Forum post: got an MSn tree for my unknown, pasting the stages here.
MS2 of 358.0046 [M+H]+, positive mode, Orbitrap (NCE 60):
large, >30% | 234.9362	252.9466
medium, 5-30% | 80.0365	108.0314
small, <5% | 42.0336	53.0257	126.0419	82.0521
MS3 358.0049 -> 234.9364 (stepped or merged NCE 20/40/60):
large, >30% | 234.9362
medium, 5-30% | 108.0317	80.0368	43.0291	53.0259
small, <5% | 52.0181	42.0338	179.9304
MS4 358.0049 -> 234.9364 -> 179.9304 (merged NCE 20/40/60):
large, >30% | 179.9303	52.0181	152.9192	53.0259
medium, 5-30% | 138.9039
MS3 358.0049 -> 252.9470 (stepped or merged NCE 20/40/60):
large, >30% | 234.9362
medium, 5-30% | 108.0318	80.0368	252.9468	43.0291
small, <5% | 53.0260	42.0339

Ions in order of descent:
C12H13IN3O2+ -(C7H9NO)-> C5H4IN2O+ -(C2HNO)-> C3H3IN+
FORMULA	C12H12IN3O2
SMILES	COc1cccc(NC(=O)c2nn(C)cc2I)c1
